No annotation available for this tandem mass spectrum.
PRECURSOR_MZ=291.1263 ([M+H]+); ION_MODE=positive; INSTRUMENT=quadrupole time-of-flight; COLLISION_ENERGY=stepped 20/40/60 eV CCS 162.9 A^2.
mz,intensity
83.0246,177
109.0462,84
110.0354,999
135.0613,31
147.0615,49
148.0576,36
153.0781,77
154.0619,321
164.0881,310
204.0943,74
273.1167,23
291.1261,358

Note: [M+H]+ assumed; M = 291.1263 - 1.0073 = 290.1190 Da.
Of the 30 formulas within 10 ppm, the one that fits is C14H15FN4O2 (+3.9 ppm, RDBE 9).
Fragments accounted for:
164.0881 C10H11FN+, loss of C4H5N3O2
154.0619 C6H8N3O2+, loss of C8H8FN
148.0576 C9H7FN+, loss of C5H9N3O2
147.0615 C10H8F+, loss of C4H8N4O2
135.0613 C9H8F+, loss of C5H8N4O2
110.0354 C4H4N3O+, loss of C10H12FNO
109.0462 C7H6F+, loss of C7H10N4O2; fluorobenzyl
Product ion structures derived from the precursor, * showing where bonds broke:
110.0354 *C(=O)c1cnn(C)n1
109.0462 *C(*)c1ccccc1F
Answer: C14H15FN4O2, c1ccc(F)c(C2CN(C(=O)c3cnn(C)n3)CCO2)c1
